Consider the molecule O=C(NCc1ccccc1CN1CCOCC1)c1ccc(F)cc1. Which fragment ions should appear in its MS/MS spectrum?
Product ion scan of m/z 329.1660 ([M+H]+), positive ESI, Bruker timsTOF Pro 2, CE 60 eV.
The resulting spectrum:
{"m_z": [95.0294,123.0246,75.0230,105.0702,118.0655,74.0152], "I": [1.00,0.95,0.11,0.08,0.05,0.05]}
